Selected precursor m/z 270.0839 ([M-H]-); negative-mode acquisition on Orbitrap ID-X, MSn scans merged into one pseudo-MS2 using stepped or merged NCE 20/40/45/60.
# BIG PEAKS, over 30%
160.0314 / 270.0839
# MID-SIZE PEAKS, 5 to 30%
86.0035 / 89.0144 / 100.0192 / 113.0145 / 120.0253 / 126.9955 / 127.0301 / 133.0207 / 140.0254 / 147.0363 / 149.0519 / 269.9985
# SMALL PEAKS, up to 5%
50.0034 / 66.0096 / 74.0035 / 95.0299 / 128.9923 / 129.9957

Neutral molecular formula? C15H11F2N3. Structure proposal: Fc1ccc(CNc2ncnc3ccc(F)cc23)cc1. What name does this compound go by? Spautin-1.
